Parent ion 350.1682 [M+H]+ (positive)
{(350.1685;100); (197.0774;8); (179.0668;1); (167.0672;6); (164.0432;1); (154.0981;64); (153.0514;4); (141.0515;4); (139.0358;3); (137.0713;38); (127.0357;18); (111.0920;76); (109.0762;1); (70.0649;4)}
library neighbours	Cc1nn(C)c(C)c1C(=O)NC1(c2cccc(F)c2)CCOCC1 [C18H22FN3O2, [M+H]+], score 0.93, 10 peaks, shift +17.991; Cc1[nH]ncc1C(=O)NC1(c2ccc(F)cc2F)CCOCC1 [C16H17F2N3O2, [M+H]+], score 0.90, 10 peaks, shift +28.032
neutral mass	349.1602
formula	C18H21F2N3O2
fragments	197.0774 C11H11F2O+, 167.0672 C10H9F2+, 137.0713 C7H9N2O+, 127.0357 C7H5F2+, 111.0920 C6H11N2+
smiles	Cc1nn(C)c(C)c1C(=O)NC1(c2ccc(F)cc2F)CCOCC1
instrument	Bruker timsTOF Pro 2
collision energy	stepped 20/40/60 eV
ccs	184.0
